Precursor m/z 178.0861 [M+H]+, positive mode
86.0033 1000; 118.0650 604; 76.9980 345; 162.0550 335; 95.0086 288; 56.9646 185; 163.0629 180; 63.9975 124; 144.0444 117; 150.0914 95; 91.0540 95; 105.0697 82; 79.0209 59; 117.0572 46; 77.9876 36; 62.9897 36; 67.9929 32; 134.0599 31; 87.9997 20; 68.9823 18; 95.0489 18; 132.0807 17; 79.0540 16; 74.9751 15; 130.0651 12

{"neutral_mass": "177.0790", "formula": "C10H11NO2", "neutral_losses": "CH3 (a methyl radical) to 163.0629", "smiles": "OC(=O)c1ccc2c(c1)N(C)CC2", "instrument": "Orbitrap ID-X", "collision_energy": "60% (normalized)"}
